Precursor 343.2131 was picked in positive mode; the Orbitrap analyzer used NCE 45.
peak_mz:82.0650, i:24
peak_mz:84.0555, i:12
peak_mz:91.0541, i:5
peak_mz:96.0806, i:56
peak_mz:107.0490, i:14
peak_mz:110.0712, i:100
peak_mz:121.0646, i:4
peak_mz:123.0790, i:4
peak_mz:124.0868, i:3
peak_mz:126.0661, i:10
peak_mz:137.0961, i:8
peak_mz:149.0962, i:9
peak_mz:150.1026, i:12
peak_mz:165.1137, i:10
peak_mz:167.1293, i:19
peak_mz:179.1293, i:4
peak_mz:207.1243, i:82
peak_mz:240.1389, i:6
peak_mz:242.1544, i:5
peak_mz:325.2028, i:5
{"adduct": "[M+H]+", "candidate_formulas": "C19H26N4O2 (+0.7 ppm), C13H32Cl2N6 (-2.1 ppm), C14H27ClN8 (+3.2 ppm), C18H30O6 (+4.6 ppm); 18 CHNOPSFCl formulas within 5 ppm", "formula": "C19H26N4O2", "fragments": "207.1243 C10H15N4O+; 167.1293 C8H15N4+; 150.1026 C8H12N3+; 110.0712 C5H8N3+; 107.0490 C7H7O+; 96.0806 C6H10N+; 84.0555 C3H6N3+; 82.0650 C5H8N+", "smiles": "CC(C)c1cccc(OCC(=O)N2CCC(c3nncn3C)CC2)c1"}
